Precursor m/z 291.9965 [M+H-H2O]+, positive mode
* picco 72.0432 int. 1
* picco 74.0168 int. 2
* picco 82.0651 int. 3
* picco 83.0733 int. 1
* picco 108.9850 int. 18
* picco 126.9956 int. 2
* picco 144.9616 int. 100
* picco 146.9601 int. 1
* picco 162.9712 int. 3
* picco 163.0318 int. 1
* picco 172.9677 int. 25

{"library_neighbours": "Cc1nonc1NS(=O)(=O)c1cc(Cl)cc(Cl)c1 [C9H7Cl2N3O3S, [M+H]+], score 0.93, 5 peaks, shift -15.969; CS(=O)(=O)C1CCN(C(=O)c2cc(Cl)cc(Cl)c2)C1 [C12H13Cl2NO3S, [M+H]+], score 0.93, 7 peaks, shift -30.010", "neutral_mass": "308.9993", "candidate_formulas": "C11H13Cl2NO3S (+1.5 ppm), C8HF2N9OS (+1.6 ppm), C9H12ClN3O3S2 (-3.5 ppm), C12H5ClF5NO (+5.8 ppm); 70 CHNOPSFCl formulas within 10 ppm", "formula": "C11H13Cl2NO3S", "fragments": "144.9616 C6H3Cl2+; 108.9850 C6H2Cl+", "smiles": "CC1(O)CC(NS(=O)(=O)c2cc(Cl)cc(Cl)c2)C1", "name": "3,5-dichloro-N-[(1r,3s)-3-hydroxy-3-methylcyclobutyl]benzene-1-sulfonamide", "instrument": "Bruker timsTOF Pro 2", "collision_energy": "40 eV", "ccs": "161.6"}
